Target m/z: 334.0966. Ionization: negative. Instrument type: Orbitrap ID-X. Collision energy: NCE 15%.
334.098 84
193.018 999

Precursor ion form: [M-H]-. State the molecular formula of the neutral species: C16H18ClN3O3. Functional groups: alcohol, urea, benzene ring, aryl chloride. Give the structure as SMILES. O=C(Nc1cc(-c2cccc(Cl)c2)on1)NC1CCC(O)CC1.
